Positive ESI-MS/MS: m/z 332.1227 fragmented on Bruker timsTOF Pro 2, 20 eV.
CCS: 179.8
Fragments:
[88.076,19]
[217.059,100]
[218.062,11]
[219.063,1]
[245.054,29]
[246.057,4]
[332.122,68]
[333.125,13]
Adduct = [M+H]+
Candidate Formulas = C14H16F3N3O3 (+3.2 ppm), C12H18F5N3S (+3.8 ppm), C9H14F5N7O (-7.8 ppm); 58 CHNOPSFCl formulas within 10 ppm
Formula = C14H16F3N3O3
Neutral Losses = C4H9NO (morpholine) to 245.054
Smiles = CC(NC(=O)c1ccncc1C(F)(F)F)C(=O)N1CCOCC1
